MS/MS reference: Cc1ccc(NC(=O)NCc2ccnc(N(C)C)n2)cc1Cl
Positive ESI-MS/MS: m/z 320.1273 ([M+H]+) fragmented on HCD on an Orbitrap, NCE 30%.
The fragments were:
# HIGH (> 30 %)
153.1132 [C7H13N4+], 179.0926 [C8H11N4O+]
# MID (5–30 %)
136.0867 [C7H10N3+], 151.0976 [C7H11N4+], 320.1263 [C15H19ClN5O+]
# LOW (≤ 5 %)
152.1053 [C7H12N4+]
